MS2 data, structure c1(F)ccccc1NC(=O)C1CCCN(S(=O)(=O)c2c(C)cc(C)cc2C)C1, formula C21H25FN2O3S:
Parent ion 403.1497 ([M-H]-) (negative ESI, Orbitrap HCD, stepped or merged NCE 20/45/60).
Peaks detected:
	403.149;100 <C21H24FN2O3S->
	172.076;86 <C11H10NO->
	110.041;75 <C6H5FN->
	224.074;65 <C11H14NO2S->
	183.048;41 <C9H11O2S->
	63.962;33 <O2S->
	182.040;24
	119.086;19 <C9H11->
